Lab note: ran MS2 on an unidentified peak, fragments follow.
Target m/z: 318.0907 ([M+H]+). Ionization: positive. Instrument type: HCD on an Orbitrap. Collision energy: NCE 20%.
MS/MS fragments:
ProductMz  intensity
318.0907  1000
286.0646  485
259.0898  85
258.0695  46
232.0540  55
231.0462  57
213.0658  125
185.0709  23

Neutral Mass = 317.0834
Precursor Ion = C15H16N3O3S+
Fragments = 286.0646 C14H12N3O2S+, 258.0695 C13H12N3OS+, 232.0540 C11H10N3OS+
Neutral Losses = CH4O (methanol) to 286.0646
Formula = C15H15N3O3S
Rdbe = 10
Groups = ester; methoxy; thioether; benzene ring; indole; pyrimidine
Smiles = COC(=O)C(C)Sc1nc2c([nH]c3ccccc32)c(=O)n1C
